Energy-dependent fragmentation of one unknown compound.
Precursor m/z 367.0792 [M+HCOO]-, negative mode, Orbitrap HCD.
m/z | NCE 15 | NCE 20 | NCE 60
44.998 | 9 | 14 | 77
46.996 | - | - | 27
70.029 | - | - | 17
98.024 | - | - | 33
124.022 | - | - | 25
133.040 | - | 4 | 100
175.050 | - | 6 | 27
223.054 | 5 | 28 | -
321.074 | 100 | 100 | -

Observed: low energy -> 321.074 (C15H17N2O2S2-) base peak; high energy -> 133.040 (C7H5N2O-) base peak.
Q: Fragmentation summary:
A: 321.074 C15H17N2O2S2-; 223.054 C10H11N2O2S-; 133.040 C7H5N2O-; 98.024 C4H4NO2-; 70.029 C3H4NO-; 46.996 CH3S-
Q: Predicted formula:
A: C15H18N2O2S2
Q: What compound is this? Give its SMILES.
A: CSc1ncccc1C(=O)NCC(C)(O)Cc1ccsc1
Q: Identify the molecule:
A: N-{2-hydroxy-2-[(thiophen-3-yl)methyl]propyl}-2-(methylsulfanyl)pyridine-3-carboxamide
